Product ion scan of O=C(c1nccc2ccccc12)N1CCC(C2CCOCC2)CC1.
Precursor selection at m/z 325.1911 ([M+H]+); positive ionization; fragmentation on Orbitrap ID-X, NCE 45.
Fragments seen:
>30%: 146.0600. 5-30%: 128.0494 174.0552.
